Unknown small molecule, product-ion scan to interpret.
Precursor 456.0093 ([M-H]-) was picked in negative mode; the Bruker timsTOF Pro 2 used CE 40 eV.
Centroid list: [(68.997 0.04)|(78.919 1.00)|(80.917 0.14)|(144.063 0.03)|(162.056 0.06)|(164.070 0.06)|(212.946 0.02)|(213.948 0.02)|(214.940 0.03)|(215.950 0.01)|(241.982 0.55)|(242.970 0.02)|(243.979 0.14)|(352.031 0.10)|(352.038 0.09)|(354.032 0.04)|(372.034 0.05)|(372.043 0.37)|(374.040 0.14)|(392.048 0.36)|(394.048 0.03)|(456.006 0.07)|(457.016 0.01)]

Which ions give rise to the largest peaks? 144.063 C7H8F2N-; 78.919 Br-; 68.997 CF3-. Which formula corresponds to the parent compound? C16H19BrF3NO4S. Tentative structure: CCOC(=O)c1ccc(S(=O)(=O)NC2CCCC(C(F)(F)F)C2)c(Br)c1.
